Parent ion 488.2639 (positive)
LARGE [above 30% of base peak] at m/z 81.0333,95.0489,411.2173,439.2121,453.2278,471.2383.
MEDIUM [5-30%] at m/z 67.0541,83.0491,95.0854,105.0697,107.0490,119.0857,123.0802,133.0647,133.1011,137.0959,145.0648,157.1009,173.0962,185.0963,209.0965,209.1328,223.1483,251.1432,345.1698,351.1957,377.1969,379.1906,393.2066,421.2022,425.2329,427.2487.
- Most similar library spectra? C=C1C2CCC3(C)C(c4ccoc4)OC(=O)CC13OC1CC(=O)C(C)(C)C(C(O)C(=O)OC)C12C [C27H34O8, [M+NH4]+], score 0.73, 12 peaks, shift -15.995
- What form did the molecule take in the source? [M+NH4]+
- Based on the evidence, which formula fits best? C27H34O7
- Major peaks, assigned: 471.2383 C27H35O7+, 439.2121 C26H31O6+, 411.2173 C25H31O5+, 95.0489 C6H7O+, 81.0333 C5H5O+
- npclassifier: Terpenoids > Triterpenoids
- Compound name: Methyl angolensate
- Structure, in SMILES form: C=C1C2CCC3(C)C(c4ccoc4)OC(=O)CC13OC1CC(=O)C(C)(C)C(CC(=O)OC)C12C
- Family-level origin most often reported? Meliaceae
- MS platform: Orbitrap ID-X, MSn scans merged into one pseudo-MS2
- Collision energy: NCE 15/20/40/60 merged
